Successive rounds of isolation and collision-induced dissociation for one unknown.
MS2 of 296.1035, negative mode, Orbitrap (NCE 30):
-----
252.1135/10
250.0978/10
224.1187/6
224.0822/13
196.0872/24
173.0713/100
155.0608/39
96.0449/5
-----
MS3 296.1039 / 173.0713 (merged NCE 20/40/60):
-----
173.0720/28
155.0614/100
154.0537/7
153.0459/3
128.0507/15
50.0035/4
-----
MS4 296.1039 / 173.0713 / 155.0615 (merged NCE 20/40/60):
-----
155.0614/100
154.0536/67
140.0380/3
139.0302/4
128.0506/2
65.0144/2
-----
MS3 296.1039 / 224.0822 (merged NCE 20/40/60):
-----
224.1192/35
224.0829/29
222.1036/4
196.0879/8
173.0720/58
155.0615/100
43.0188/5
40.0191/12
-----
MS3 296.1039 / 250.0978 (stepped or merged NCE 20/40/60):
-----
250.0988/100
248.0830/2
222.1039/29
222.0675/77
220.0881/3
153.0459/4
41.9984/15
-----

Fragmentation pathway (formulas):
C16H14N3O3-, minus C3H4O2 gives C13H10N3O-
C16H14N3O3-, minus CH2O2 gives C15H12N3O-
State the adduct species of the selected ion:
[M-H]-
Anyone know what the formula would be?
C16H15N3O3
Molecular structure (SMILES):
O=C(O)C1CCCN1C(=O)c1ccc(-c2cncnc2)cc1
